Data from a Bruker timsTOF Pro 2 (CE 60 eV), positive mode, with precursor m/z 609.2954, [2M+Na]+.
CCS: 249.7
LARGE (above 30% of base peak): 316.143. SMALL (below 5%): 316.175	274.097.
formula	C18H19N3O
fragments	316.143 C18H19N3NaO+
smiles	CC(C)N(C(=O)Cn1ncc2ccccc21)c1ccccc1
